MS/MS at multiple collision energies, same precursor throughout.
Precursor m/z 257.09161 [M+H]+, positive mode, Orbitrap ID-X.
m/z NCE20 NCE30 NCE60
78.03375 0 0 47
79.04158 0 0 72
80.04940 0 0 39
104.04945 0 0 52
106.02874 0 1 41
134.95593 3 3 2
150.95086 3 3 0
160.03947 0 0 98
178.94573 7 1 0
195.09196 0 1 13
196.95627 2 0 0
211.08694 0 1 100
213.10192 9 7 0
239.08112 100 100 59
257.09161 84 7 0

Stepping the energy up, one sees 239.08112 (C14H11N2O2+) lose its lead to 211.08694 (C13H11N2O+).
Q: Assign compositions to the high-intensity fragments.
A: 239.08112 C14H11N2O2+, 211.08694 C13H11N2O+, 195.09196 C13H11N2+, 160.03947 C9H6NO2+, 106.02874 C6H4NO+, 104.04945 C7H6N+, 80.04940 C5H6N+, 79.04158 C5H5N+
Q: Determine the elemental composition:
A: C14H12N2O3
Q: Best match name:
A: 3-methyl-2-(pyridine-4-amido)benzoic acid
Q: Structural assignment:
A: Cc1cccc(C(=O)O)c1NC(=O)c1ccncc1
